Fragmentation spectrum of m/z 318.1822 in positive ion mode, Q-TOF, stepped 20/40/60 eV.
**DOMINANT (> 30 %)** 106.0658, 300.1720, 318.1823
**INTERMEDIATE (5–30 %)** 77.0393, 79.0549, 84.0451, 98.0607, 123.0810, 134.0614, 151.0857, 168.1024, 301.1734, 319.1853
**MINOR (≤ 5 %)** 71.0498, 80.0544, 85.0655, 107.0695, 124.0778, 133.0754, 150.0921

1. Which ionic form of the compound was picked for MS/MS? [M+H]+
2. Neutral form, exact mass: 317.1739
3. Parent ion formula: C17H24N3O3+
4. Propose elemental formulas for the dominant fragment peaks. 300.1720 C17H22N3O2+, 168.1024 C9H14NO2+, 151.0857 C8H11N2O+, 106.0658 C7H8N+, 79.0549 C6H7+
5. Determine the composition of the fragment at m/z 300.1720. C17H22N3O2+
6. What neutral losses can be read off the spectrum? H2O (water) to 300.1720
7. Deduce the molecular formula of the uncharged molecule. C17H23N3O3
8. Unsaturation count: 8
9. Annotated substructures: amide, lactam, pyridine
10. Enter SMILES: CCc1cccc(C(=O)NC2CCC(=O)NC2C2CCCO2)n1
11. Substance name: 6-ethyl-N-[6-oxo-2-(oxolan-2-yl)piperidin-3-yl]pyridine-2-carboxamide
